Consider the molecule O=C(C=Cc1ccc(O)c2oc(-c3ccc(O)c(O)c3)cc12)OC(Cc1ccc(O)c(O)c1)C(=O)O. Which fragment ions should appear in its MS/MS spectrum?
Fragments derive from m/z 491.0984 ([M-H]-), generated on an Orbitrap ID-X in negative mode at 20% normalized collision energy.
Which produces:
197.0450 96 C9H9O5-
293.0443 999 C17H9O5-
311.0549 74 C17H11O6-
491.0957 309 C26H19O10-
